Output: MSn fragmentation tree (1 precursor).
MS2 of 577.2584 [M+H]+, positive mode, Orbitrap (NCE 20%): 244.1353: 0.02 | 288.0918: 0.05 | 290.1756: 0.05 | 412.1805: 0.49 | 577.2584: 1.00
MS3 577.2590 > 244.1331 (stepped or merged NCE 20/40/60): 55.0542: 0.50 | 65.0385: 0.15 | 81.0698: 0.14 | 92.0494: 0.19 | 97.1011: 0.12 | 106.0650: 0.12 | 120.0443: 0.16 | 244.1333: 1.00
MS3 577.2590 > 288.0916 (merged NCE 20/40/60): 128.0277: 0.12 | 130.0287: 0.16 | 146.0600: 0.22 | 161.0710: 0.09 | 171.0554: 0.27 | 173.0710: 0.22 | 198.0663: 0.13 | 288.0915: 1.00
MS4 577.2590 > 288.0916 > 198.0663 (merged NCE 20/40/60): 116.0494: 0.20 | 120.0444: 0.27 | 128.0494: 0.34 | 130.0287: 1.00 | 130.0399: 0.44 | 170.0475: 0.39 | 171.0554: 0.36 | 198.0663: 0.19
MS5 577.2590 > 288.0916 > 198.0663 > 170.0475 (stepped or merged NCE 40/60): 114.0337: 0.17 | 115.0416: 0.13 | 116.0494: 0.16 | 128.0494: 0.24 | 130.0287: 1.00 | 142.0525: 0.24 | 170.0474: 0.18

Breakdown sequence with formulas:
C30H37N6O4S+ -(C15H19N5O2S)-> C15H18NO2+
C30H37N6O4S+ -(C17H23NO3)-> C13H14N5OS+
{"formula": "C30H36N6O4S", "name": "IL-15-IN-1", "smiles": "CCOC(=O)c1cccc(NC(=O)CCCCCCCSc2nnc(Cc3nn(C)c(=O)c4ccccc34)n2C)c1"}
